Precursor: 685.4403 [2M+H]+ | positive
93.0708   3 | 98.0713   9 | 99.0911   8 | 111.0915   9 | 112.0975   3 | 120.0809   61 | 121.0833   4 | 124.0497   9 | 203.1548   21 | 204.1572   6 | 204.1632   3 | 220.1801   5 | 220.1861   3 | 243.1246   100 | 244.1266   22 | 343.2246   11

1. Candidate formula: C18H26N6O
2. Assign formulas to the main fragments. 343.2246 C18H27N6O+, 243.1246 C13H15N4O+, 203.1548 C13H19N2+, 124.0497 C5H6N3O+, 120.0809 C8H10N+, 111.0915 C6H11N2+, 99.0911 C5H11N2+, 98.0713 C4H8N3+
3. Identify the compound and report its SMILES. CN1CCN(Cc2ccc(CNC(=O)Nc3ccn(C)n3)cc2)CC1
4. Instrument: Bruker timsTOF Pro 2
5. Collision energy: 60 eV
6. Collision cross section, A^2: 259.9
